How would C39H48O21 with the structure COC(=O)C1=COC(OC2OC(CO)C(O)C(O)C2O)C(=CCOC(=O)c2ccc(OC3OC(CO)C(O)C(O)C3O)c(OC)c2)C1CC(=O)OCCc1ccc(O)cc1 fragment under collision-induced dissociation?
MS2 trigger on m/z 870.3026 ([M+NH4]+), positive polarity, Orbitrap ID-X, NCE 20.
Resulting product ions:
       m/z Intensität
  121.0648      1.000
  151.0391      0.663
  181.0497      0.032
  223.0607      0.023
  271.0978      0.025
  295.0826      0.024
  313.0934      0.043
  391.1051      0.022
  437.1251      0.029
